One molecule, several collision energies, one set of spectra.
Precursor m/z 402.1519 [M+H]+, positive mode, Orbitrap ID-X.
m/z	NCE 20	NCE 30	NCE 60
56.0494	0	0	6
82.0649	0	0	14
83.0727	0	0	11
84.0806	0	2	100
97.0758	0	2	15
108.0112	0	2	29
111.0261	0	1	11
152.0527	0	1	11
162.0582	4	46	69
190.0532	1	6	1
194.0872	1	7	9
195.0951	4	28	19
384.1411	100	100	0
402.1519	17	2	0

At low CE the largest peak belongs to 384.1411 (C17H26N3O3S2+); by high CE, 84.0806 (C5H10N+) is largest.
1. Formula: C17H27N3O4S2
2. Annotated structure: CS(=O)(=O)N1CCC(C(=O)N2CCN(CC(O)c3cccs3)CC2)CC1
